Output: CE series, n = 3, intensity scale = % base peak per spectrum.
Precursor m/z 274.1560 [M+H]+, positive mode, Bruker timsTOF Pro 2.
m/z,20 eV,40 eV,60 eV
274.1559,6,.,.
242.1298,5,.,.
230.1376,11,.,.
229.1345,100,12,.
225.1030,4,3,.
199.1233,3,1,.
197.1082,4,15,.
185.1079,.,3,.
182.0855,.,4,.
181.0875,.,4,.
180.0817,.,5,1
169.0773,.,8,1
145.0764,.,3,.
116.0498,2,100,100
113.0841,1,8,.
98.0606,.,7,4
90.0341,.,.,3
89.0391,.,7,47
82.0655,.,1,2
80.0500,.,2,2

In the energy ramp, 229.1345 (C14H17N2O+) starts as the base peak and 116.0498 (C8H6N+) ends as it.
Formula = C15H19N3O2
Smiles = COCC1(C(N)=O)CCCN1Cc1ccccc1C#N
